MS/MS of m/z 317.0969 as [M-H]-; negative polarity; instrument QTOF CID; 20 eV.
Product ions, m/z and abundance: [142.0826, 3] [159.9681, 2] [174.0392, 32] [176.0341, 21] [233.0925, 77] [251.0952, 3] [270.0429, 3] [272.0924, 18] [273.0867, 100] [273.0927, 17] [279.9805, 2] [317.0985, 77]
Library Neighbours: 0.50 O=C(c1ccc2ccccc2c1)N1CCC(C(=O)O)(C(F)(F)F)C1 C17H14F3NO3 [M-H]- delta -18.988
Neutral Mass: 318.1038
Formula: C16H18N2O3S
Precursor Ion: C16H17N2O3S-
Fragments: 233.0925 C12H13N2O3-
Groups: amide; methoxy; benzene ring; thiophene
Smiles: COc1cccc(CNC(=O)CCNC(=O)c2cccs2)c1
